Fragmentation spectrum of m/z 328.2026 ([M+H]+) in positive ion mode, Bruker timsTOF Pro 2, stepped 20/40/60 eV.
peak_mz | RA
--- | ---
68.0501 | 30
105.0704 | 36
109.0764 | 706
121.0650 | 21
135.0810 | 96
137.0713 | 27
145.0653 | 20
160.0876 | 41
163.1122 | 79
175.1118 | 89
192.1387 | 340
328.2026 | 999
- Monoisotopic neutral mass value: 327.1947
- What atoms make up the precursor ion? C19H26N3O2+
- Fragment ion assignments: 192.1387 C12H18NO+; 175.1118 C12H15O+; 163.1122 C11H15O+; 160.0876 C9H10N3+; 135.0810 C9H11O+; 109.0764 C6H9N2+; 105.0704 C8H9+
- What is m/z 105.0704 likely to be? C8H9+
- Which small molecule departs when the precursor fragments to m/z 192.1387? C7H8N2O
- Anyone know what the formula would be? C19H25N3O2
- Unsaturation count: 9
- Give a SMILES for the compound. COc1ccc2c(c1)C(C)CN(C(=O)Cc1c(C)n[nH]c1C)CC2
- Title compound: 2-(3,5-dimethyl-1H-pyrazol-4-yl)-1-(8-methoxy-1-methyl-2,3,4,5-tetrahydro-1H-3-benzazepin-3-yl)ethan-1-one
